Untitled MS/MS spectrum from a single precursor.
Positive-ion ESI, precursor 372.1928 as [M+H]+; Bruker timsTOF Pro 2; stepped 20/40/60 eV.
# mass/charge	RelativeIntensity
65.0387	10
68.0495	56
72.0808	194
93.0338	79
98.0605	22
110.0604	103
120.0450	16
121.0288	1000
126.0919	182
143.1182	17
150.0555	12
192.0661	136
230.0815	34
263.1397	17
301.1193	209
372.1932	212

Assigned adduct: [M+H]+. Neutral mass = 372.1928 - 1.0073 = 371.1855 Da.
Candidates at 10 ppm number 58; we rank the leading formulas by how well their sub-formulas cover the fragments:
C13H25N9O2S +0.9 ppm, 100%
C20H25N3O4 +2.7 ppm, 100%
C15H26ClN7O2 +5.0 ppm, 100%
Coverage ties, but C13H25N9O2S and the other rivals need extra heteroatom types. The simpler C20H25N3O4 is right (+2.7 ppm; RDBE 10).
Peak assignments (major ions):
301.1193 C16H17N2O4+, loss of pyrrolidine (C4H9N)
230.0815 C13H12NO3+, loss of C7H14N2O
192.0661 C10H10NO3+, loss of C10H16N2O
126.0919 C7H12NO+, loss of C13H14N2O3
121.0288 C7H5O2+, loss of C13H21N3O2
110.0604 C6H8NO+, loss of C14H18N2O3
93.0338 C6H5O+, loss of C14H21N3O3
72.0808 C4H10N+, loss of C16H16N2O4
68.0495 C4H6N+, loss of C16H20N2O4
Product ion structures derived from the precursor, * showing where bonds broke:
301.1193 *C(=O)CCNC(=O)c1ccc(OCc2c(C)noc2C)cc1
230.0815 *C(=O)c1ccc(OCc2c(C)noc2C)cc1
192.0661 *Oc1ccc(C(=O)NCCC(*)=O)cc1
126.0919 *CCC(=O)N1CCCC1
Verdict: Cc1noc(C)c1COc1ccc(C(=O)NCCC(=O)N2CCCC2)cc1 (formula C20H25N3O4).
